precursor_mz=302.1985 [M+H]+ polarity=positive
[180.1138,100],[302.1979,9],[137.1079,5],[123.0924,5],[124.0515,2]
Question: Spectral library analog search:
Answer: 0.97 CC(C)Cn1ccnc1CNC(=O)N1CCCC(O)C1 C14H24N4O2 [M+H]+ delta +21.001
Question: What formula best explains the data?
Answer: C16H23N5O
Question: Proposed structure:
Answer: CC(C)Cn1ccnc1CNC(=O)N(C)Cc1ccncc1
Question: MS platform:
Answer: Bruker timsTOF Pro 2
Question: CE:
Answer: 20 eV
Question: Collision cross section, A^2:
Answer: 172.8
